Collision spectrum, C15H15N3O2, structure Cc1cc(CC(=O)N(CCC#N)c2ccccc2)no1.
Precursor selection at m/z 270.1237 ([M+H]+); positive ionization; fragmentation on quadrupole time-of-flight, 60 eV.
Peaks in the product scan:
peak	MZ	RA
1	77.039	0.64
2	79.055	0.12
3	91.055	0.09
4	93.058	0.80
5	96.045	0.52
6	104.050	0.19
7	105.058	0.42
8	106.065	1.00
CCS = 160.5
